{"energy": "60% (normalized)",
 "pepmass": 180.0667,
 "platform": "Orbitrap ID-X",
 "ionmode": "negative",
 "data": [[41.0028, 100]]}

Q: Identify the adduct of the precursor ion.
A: [M-H]-
Q: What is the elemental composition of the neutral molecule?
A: C9H11NO3
Q: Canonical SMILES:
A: C1(c2cc(C(=O)O)on2)CCCC1
